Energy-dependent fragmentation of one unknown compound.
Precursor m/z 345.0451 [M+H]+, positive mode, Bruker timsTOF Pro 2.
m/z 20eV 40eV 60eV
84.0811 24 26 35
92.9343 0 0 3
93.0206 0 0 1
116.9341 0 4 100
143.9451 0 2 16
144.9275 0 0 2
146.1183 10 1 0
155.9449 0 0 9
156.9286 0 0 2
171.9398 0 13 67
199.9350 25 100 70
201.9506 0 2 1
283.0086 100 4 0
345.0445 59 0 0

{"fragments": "283.0086 C11H12BrN2O2+, 199.9350 C6H3BrNO2+, 171.9398 C5H3BrNO+, 143.9451 C4H3BrN+, 84.0811 C5H10N+", "formula": "C13H17BrN2O4", "smiles": "O=C(c1c[nH]c(=O)c(Br)c1)N1CCCC(OCCO)C1"}
